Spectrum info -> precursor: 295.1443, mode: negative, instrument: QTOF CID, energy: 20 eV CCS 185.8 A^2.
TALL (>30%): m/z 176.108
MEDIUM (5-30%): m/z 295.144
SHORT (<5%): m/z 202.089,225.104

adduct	[M-H]-
formula	C18H20N2O2
name	N-[phenyl(phenylcarbamoyl)methyl]butanamide
smiles	CCCC(=O)NC(C(=O)Nc1ccccc1)c1ccccc1
